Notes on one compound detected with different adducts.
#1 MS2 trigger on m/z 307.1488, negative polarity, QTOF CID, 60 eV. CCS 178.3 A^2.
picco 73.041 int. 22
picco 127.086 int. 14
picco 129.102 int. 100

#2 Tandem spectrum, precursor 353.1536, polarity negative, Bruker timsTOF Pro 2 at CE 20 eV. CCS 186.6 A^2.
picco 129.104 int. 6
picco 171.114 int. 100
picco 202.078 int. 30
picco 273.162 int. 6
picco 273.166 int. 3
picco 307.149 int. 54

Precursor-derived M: 308.1561 from 307.1488 as [M-H]-, 308.1554 from 353.1536 as [M+HCOO]-.
{"formula": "C16H24N2O2S", "fragments": "from the [M+HCOO]- precursor, 307.149 C16H23N2O2S-, 202.078 C8H14N2O2S-, 171.114 C8H15N2O2-, 129.104 C6H13N2O-", "smiles": "Cc1cccc(CSCC(=O)NCC(=O)NC(C)(C)C)c1"}
